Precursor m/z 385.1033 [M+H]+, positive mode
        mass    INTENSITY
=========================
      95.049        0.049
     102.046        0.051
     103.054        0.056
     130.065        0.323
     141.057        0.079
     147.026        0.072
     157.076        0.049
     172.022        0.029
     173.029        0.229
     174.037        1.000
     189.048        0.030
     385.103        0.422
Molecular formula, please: C20H20N2O2S2
Identify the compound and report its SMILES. O=S(=O)(NCc1cccnc1-c1cccs1)c1ccc2c(c1)CCCC2
Instrument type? Orbitrap ID-X, MSn scans merged into one pseudo-MS2
Energy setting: stepped or merged NCE 15/20/40/45/60
